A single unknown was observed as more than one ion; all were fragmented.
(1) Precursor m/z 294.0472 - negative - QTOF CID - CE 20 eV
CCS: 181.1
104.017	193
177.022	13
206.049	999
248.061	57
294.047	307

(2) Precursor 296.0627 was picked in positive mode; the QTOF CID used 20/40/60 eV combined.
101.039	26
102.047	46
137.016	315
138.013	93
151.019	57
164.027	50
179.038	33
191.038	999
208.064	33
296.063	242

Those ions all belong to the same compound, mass 295.0545 from 294.0472 as [M-H]-, 295.0554 from 296.0627 as [M+H]+.
Formula: C13H14ClN3OS
Fragments: from the [M-H]- precursor, 248.061 C12H11ClN3O-, 206.049 C10H9ClN3-, 104.017 C3H6NOS-
Smiles: CSCC(=O)NCc1nc(-c2ccc(Cl)cc2)c[nH]1
